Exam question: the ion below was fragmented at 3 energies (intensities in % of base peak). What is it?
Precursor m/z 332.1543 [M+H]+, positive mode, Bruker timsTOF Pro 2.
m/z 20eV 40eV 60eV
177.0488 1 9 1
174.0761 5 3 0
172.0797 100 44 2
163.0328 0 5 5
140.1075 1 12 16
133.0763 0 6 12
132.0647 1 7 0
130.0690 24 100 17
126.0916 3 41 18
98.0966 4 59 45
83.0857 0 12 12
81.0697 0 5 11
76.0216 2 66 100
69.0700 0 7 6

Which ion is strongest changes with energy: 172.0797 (C8H14NOS+) at the low end, 76.0216 (C2H6NS+) at the high end.
Question: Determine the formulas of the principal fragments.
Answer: 172.0797 C8H14NOS+; 140.1075 C8H14NO+; 130.0690 C6H12NS+; 126.0916 C7H12NO+; 98.0966 C6H12N+; 83.0857 C6H11+; 81.0697 C6H9+; 76.0216 C2H6NS+
Question: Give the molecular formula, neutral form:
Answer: C16H21N5OS
Question: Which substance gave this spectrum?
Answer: 1-(azepan-1-yl)-2-{[1-(3-methylphenyl)-1H-1,2,3,4-tetrazol-5-yl]sulfanyl}ethan-1-one
Question: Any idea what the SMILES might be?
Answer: Cc1cccc(-n2nnnc2SCC(=O)N2CCCCCC2)c1
